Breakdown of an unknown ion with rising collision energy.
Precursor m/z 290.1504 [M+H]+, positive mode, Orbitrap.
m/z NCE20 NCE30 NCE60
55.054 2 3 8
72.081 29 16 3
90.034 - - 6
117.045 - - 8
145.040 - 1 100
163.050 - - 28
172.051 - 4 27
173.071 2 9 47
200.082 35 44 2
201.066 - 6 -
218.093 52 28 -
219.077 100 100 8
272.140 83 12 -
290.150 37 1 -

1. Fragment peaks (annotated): 272.140 C15H18N3O2+; 218.093 C11H12N3O2+; 200.082 C11H10N3O+; 173.071 C10H9N2O+; 172.051 C9H6N3O+; 145.040 C8H5N2O+; 72.081 C4H10N+
2. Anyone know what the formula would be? C15H19N3O3
3. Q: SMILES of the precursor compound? CCn1nc(C(=O)NC(C)(C)CO)c(=O)c2ccccc21
4. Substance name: 1-ethyl-N-(1-hydroxy-2-methylpropan-2-yl)-4-oxo-1,4-dihydrocinnoline-3-carboxamide
